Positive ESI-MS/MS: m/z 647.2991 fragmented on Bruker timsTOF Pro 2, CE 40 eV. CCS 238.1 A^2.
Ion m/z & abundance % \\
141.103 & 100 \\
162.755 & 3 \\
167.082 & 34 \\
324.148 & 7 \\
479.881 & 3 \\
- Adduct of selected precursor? [2M+H]+
- What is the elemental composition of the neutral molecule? C16H19F2N3O2
- Which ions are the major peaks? 141.103 C7H13N2O+
- Which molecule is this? 3-cyclopropaneamido-N-[1-(2,3-difluorophenyl)ethyl]azetidine-1-carboxamide
- What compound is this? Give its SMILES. CC(NC(=O)N1CC(NC(=O)C2CC2)C1)c1cccc(F)c1F
